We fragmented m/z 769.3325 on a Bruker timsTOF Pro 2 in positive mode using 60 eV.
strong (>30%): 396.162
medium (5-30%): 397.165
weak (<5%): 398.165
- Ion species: [2M+Na]+
- Suggest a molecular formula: C21H27NO3S
